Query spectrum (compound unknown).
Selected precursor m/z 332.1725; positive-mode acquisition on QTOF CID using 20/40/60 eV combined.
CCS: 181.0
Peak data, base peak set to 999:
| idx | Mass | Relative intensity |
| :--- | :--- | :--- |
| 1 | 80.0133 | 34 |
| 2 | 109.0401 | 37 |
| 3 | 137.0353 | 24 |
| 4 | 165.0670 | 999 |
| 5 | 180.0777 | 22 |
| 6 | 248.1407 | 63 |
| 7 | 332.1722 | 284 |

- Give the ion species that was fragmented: [M+H]+
- Composition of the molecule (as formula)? C16H21N5O3
- Canonical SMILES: c1n[nH]cc1OC1CCCC1NC(=O)c1nn2c(c1C)OCCC2
- Record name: 3-methyl-N-[(1S,2R)-2-(1H-pyrazol-4-yloxy)cyclopentyl]-5H,6H,7H-pyrazolo[3,2-b][1,3]oxazine-2-carboxamide
